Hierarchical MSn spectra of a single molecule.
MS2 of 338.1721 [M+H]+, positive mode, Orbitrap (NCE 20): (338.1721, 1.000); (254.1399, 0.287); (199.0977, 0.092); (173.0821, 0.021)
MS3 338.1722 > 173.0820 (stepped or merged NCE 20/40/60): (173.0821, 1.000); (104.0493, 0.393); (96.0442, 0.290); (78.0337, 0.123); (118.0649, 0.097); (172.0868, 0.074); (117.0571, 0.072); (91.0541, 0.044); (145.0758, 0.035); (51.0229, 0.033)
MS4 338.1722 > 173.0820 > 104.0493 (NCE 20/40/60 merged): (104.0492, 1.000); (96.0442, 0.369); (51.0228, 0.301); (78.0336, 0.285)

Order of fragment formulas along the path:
C17H20N7O+ -(C8H11N3O)-> C9H9N4+
FORMULA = C17H19N7O
SMILES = Cc1noc(CN2CCN(c3ccc(-c4ccccn4)nn3)CC2)n1
